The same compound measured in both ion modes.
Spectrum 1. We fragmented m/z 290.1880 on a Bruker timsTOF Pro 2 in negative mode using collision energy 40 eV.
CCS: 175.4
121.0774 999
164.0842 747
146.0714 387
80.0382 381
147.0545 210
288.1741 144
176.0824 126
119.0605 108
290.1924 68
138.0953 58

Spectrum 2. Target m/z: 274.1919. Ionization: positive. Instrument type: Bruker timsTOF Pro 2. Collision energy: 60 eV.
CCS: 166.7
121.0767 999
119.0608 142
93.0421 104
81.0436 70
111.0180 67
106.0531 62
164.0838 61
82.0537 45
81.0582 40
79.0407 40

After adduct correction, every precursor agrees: 291.1953 from 290.1880 as [M-H]-; 291.1952 from 274.1919 as [M+H-H2O]+.
Question: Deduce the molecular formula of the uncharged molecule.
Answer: C16H25N3O2
Question: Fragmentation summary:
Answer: from the [M+H-H2O]+ precursor, 164.0838 C8H10N3O+; 121.0767 C7H9N2+; 119.0608 C7H7N2+; 106.0531 C6H6N2+; 81.0436 C4H5N2+
Question: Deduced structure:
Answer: CC(C)C(O)C1(CNC(=O)C2CCn3ccnc3C2)CC1
Question: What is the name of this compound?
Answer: N-{[1-(1-hydroxy-2-methylpropyl)cyclopropyl]methyl}-5H,6H,7H,8H-imidazo[1,2-a]pyridine-7-carboxamide
